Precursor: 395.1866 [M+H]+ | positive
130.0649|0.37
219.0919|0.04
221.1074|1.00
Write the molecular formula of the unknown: C25H22N4O
Q: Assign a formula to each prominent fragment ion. 221.1074 C15H13N2+, 219.0919 C15H11N2+, 130.0649 C9H8N+
Report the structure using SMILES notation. O=C(Cn1ccc2ccccc21)NC(Cc1ccccc1)c1nc2ccccc2[nH]1
MS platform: Orbitrap ID-X
Energy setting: NCE 45%
